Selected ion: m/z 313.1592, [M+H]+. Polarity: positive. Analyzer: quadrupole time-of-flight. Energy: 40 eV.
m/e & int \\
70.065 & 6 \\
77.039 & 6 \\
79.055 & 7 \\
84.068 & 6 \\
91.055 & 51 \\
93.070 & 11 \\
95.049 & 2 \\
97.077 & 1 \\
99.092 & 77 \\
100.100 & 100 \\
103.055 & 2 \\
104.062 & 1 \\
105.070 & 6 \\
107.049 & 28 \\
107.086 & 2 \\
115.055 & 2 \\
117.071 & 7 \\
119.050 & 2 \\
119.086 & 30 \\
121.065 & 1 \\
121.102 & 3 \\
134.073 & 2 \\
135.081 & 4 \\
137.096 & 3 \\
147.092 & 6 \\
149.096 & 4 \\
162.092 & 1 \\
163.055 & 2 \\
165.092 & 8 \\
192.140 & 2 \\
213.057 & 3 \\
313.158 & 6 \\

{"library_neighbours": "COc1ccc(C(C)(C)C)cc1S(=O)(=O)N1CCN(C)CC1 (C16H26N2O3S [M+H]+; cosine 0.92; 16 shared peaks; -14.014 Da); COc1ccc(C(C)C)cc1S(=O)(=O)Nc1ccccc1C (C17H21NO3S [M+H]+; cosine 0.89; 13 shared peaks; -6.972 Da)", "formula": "C15H24N2O3S", "groups": "methoxy; tertiary amine; sulfonamide; benzene ring; piperazine", "smiles": "COc1ccc(C(C)C)cc1S(=O)(=O)N1CCN(C)CC1"}
